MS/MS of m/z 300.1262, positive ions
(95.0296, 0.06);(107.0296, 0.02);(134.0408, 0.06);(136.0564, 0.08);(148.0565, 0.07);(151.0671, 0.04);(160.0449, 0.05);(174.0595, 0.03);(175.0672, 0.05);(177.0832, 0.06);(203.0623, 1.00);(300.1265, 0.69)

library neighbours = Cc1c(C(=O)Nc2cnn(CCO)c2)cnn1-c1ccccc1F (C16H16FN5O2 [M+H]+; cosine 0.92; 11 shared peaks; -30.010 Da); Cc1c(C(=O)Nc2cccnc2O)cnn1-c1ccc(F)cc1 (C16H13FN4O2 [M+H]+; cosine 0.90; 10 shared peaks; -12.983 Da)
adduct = [M+H]+
neutral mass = 299.1182
formula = C15H14FN5O
rdbe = 11
groups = amide, benzene ring, pyrazole, aryl fluoride
smiles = Cc1c(C(=O)Nc2cnn(C)c2)cnn1-c1ccc(F)cc1
name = 1-(4-fluorophenyl)-5-methyl-N-(1-methyl-1H-pyrazol-4-yl)-1H-pyrazole-4-carboxamide
instrument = Bruker timsTOF Pro 2
collision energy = stepped 20/40/60 eV
ccs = 178.4
